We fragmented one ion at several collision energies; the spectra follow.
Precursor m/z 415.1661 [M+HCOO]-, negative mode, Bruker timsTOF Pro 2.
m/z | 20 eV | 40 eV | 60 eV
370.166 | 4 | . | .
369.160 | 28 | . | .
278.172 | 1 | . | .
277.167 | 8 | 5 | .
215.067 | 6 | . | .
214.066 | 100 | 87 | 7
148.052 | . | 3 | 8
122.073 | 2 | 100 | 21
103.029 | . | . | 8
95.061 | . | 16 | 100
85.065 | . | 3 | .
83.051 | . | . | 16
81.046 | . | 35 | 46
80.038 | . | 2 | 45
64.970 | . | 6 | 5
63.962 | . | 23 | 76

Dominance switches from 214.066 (C8H12N3O2S-) to 95.061 (C5H7N2-) across the collision energy range.
Fragments: 369.160 C16H25N4O4S-, 214.066 C8H12N3O2S-, 122.073 C6H8N3-, 95.061 C5H7N2-, 83.051 C5H7O-, 81.046 C4H5N2-, 80.038 C4H4N2-, 63.962 O2S-
Formula: C16H26N4O4S
Smiles: Cn1cc(C2CS(=O)(=O)CCN2C(=O)NCCOC2CCCC2)cn1
